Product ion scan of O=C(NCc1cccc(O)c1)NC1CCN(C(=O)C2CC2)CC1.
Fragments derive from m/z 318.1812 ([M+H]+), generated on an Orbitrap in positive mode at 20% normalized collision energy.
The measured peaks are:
m/z: 69.0336 84.0808 101.1074 107.0492 124.0758 127.0867 152.1072 169.1339 195.1132 250.1554 318.1822
rel_int: 2 5 3 48 37 10 35 100 52 2 3
assignment: [C4H5O+] [C5H10N+] [C5H13N2+] [C7H7O+] [C7H10NO+] [C6H11N2O+] [C9H14NO+] [C9H17N2O+] [C10H15N2O2+] [C13H20N3O2+] [C17H24N3O3+]
